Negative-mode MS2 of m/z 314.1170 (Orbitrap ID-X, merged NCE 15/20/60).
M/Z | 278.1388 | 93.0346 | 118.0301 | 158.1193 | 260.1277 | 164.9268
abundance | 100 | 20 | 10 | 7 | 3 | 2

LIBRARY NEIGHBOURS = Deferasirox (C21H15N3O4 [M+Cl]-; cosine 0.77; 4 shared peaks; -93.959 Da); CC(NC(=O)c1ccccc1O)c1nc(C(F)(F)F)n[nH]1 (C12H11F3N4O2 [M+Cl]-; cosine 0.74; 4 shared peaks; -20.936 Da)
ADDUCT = [M+Cl]-
FORMULA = C15H21NO4
FRAGMENTS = 158.1193 C8H16NO2-, 118.0301 C7H4NO-, 93.0346 C6H5O-
CLASS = Benzene and substituted derivatives / Benzoic acids and derivatives
SMILES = O=C(O)CCCCCCCNC(=O)c1ccccc1O
NAME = Salcaprozic acid
